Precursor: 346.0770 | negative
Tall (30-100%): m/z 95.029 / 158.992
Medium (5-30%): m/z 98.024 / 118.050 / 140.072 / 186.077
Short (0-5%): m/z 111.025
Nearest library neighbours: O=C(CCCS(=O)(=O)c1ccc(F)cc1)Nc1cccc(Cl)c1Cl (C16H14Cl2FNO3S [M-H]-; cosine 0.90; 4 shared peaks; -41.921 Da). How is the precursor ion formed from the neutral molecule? [M-H]-. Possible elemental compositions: C14H18FNO6S (+1.1 ppm), C15H14FN5O2S (-2.7 ppm), C16H18N3O2PS (-4.2 ppm), C13H21Cl2F2NO3 (-6.9 ppm), C15H17N5OS2 (-9.1 ppm); 84 CHNOPSFCl formulas within 10 ppm. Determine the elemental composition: C14H18FNO6S. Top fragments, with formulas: 186.077 C8H12NO4-, 158.992 C6H4FO2S-, 140.072 C7H10NO2-, 118.050 C4H8NO3-, 98.024 C4H4NO2-, 95.029 C6H4F-. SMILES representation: CC(CC(=O)NCC(C)(O)C(=O)O)S(=O)(=O)c1ccc(F)cc1. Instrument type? Bruker timsTOF Pro 2. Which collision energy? 40 eV. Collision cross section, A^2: 170.6.
